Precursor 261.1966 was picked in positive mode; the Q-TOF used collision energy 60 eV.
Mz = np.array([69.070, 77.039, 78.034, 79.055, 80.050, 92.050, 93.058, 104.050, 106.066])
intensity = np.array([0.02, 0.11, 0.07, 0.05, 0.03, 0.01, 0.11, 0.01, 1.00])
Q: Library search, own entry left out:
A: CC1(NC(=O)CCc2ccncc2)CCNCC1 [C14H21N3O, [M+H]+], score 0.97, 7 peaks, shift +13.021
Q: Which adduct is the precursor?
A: [M+H]+
Q: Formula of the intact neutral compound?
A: C16H24N2O
Q: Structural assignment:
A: CC1(NC(=O)CCc2ccncc2)CCCCCC1
